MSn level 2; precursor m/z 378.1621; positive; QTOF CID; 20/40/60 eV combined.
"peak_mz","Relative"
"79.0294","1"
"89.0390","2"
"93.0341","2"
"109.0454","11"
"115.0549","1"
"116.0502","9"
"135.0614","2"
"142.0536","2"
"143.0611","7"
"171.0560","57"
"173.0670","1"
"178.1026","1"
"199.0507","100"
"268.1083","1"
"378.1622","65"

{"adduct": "[M+H]+", "candidate_formulas": "C22H20FN3O2 (+2.3 ppm), C12H24FN9S2 (-8.5 ppm), C15H25FN3O5P (+8.6 ppm); 95 CHNOPSFCl formulas within 10 ppm", "formula": "C22H20FN3O2", "fragments": "199.0507 C11H7N2O2+, 109.0454 C7H6F+", "rdbe": "14", "groups": "amide; benzene ring; pyrrolidine; aryl fluoride", "smiles": "O=C(c1cccc(Oc2cnccn2)c1)N1CCCC1Cc1cccc(F)c1", "name": "2-(3-{2-[(3-fluorophenyl)methyl]pyrrolidine-1-carbonyl}phenoxy)pyrazine"}
